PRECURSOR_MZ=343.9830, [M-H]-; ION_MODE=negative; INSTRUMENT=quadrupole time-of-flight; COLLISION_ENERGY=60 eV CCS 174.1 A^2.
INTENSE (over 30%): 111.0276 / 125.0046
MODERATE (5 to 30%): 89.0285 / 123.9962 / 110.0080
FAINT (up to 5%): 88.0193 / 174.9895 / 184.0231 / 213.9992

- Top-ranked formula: C13H12ClNO4S2
- Groups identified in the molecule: carboxylic acid; aniline nitrogen; sulfonamide; benzene ring; thiophene; aryl chloride
- Proposed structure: C(=O)(O)c1cc(NS(=O)(=O)c2ccc(CC)s2)ccc1Cl
